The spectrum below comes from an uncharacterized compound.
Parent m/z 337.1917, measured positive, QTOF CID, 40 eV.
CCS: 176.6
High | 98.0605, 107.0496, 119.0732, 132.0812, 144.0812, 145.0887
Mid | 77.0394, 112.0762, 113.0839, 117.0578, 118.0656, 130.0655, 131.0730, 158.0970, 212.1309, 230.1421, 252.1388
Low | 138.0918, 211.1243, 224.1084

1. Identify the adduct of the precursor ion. [M+H]+
2. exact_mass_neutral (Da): 336.1838
3. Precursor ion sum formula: C21H25N2O2+
4. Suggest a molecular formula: C21H24N2O2
5. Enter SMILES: O=C1CCCN1CCC1CN(Cc2cccc(O)c2)c2ccccc21
